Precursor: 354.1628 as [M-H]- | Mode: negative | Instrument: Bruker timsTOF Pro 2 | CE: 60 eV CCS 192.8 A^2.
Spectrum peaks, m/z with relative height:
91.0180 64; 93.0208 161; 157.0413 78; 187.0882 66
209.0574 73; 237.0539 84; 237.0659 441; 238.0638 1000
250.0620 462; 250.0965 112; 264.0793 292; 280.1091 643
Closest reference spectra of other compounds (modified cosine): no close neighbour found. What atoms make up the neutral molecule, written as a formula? C20H22FN3O2. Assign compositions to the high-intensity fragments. 280.1091 C16H14N3O2-, 264.0793 C15H10N3O2-, 250.0620 C14H8N3O2-, 238.0638 C13H8N3O2-, 237.0659 C14H9N2O2-. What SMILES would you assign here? O=C(Nc1c(F)cccc1N1CCCC1)c1ccnc(OC2CCC2)c1.
